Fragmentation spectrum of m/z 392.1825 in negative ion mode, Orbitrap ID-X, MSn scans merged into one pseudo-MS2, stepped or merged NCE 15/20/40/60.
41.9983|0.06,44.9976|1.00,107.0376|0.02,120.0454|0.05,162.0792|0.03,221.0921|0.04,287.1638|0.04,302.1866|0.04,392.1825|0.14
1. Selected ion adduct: [M+HCOO]-
2. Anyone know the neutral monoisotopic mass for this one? 347.1845
3. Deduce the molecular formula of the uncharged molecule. C18H25N3O4
4. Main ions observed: 302.1866 C17H24N3O2-; 221.0921 C11H13N2O3-; 120.0454 C7H6NO-; 44.9976 CHO2-; 41.9983 CNO-
5. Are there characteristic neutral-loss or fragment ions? 41.9983 = cyanate
6. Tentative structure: COc1ccc(N2CC(CNC(=O)NC3CCCCC3)OC2=O)cc1
